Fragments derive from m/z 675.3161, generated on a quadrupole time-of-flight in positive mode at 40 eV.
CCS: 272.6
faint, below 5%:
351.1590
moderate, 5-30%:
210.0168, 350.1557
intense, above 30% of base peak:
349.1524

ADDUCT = [2M+Na]+
NEUTRAL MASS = 326.1630
FORMULA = C19H22N2O3
FRAGMENTS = 349.1524 C19H22N2NaO3+, 210.0168 C10H5NNaO3+
SMILES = CC1CC2CCCCC2N1C(=O)c1ccc(-c2ccco2)[nH]c1=O
